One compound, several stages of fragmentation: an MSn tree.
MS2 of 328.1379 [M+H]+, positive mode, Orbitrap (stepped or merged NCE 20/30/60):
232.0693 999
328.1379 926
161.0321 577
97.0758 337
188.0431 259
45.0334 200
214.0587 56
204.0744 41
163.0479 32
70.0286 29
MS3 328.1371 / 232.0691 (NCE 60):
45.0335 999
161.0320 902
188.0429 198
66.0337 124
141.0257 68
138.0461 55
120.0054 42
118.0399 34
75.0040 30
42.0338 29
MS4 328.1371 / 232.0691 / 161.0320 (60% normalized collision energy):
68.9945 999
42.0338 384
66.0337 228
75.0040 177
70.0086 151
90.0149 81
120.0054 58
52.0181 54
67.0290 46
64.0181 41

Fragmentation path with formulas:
C14H17F3N5O+, minus C5H8N2 gives C9H9F3N3O+, minus C3H5NO gives C6H4F3N2+
FORMULA	C14H16F3N5O
SMILES	C(Cn1nc(C)cc1C)NC(=O)c1cc(C(F)(F)F)nc(C)n1
